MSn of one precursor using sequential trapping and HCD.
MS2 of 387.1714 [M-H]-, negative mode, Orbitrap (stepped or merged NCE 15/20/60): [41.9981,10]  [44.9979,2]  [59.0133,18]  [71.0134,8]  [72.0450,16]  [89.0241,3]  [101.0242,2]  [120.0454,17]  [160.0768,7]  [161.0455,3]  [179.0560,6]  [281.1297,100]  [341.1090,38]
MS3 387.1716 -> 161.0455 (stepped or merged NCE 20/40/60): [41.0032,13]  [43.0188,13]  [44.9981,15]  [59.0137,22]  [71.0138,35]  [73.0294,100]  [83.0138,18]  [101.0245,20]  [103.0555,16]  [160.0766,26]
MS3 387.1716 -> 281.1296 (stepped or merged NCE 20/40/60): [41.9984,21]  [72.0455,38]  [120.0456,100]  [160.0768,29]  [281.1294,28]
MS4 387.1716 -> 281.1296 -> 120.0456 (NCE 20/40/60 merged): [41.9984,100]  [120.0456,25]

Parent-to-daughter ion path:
C24H23N2O3- -(C7H6O)-> C17H17N2O2- -(C10H11NO)-> C7H6NO-
FORMULA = C24H24N2O3
NAME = N-[(4-hydroxyphenyl)methyl]-N-methyl-3-phenyl-3-(phenylformamido)propanamide
SMILES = CN(Cc1ccc(O)cc1)C(=O)CC(NC(=O)c1ccccc1)c1ccccc1
